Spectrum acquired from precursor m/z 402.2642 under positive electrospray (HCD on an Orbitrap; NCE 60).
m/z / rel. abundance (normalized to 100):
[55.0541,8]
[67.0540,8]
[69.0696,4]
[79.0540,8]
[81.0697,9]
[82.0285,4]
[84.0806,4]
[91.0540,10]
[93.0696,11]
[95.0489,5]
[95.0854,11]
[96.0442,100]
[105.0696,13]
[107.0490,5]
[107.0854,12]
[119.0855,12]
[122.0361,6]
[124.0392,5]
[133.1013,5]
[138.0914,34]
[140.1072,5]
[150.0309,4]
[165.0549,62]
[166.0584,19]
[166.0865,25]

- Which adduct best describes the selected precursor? [M+H-H2O]+
- Fragment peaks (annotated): 107.0854 C8H11+, 96.0442 C5H6NO+, 81.0697 C6H9+, 79.0540 C6H7+, 67.0540 C5H7+
- Formula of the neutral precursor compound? C24H37NO5
- Annotated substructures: lactam; ketone; alcohol
- Translate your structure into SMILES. CC1=CC2C=C(C)C(C)C3C(CC(C)C)NC(=O)C23C(=O)CC(O)C(O)C(O)CC1
